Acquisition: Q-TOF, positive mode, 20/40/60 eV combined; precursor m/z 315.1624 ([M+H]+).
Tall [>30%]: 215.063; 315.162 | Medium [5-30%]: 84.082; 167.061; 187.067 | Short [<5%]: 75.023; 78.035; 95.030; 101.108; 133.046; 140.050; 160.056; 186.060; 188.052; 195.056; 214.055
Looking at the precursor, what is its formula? C17H20FN4O+
Neutral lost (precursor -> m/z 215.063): C5H12N2
Anyone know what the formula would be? C17H19FN4O
Annotation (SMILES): NC1CCCN(C(=O)c2cccnc2Nc2cccc(F)c2)C1
Chemical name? 3-(3-aminopiperidine-1-carbonyl)-N-(3-fluorophenyl)pyridin-2-amine
